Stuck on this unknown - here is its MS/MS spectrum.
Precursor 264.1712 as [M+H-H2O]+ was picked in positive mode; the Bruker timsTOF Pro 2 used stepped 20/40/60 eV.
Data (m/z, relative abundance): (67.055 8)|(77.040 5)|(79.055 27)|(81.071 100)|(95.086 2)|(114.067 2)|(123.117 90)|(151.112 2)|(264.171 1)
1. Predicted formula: C14H23N3O3
2. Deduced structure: CCC(C(=O)NCc1nc(C)no1)C1(O)CCCCC1
